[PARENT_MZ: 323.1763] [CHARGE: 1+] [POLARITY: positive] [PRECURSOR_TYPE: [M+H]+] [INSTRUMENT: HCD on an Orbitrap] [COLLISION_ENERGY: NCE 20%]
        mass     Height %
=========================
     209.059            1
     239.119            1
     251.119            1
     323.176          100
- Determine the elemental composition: C17H23FN2O3
- What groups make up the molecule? amide; tertiary amine; benzene ring; pyrrolidine; aryl fluoride
- Compound: 2-(4-Fluorophenoxy)-N-[1-(oxan-4-yl)pyrrolidin-3-yl]acetamide
- SMILES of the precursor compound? O=C(COc1ccc(F)cc1)NC1CCN(C2CCOCC2)C1
